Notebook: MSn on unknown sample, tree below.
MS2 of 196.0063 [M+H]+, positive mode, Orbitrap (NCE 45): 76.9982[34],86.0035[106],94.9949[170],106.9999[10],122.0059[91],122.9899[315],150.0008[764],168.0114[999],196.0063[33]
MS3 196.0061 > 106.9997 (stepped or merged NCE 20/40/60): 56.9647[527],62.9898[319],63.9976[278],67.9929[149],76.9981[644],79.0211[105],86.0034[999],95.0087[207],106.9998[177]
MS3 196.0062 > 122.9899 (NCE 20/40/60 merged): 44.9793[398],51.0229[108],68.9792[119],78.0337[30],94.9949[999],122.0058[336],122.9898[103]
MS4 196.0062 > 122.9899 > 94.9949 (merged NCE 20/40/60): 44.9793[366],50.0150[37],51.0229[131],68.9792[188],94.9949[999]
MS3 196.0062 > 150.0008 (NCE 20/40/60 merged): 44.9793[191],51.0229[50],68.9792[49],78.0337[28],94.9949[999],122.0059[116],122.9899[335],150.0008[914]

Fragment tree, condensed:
C8H6NO3S+ -(CH2O2)-> C7H4NOS+
MolecularFormula: C8H5NO3S
2D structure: O=C(O)c1cc2ccsc2c(=O)[nH]1
